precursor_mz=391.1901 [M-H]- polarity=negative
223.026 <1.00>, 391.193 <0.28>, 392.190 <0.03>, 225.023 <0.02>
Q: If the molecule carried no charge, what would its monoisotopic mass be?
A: 392.1979
Q: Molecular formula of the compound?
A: C20H29ClN4O2
Q: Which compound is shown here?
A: 4-chloro-N-(2-{[3-(1-methylpiperidin-4-yl)pyrrolidine-1-carbonyl]amino}ethyl)benzamide
Q: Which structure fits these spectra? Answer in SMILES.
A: CN1CCC(C2CCN(C(=O)NCCNC(=O)c3ccc(Cl)cc3)C2)CC1
Q: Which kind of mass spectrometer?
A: Bruker timsTOF Pro 2
Q: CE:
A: 20 eV
Q: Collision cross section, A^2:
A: 198.6
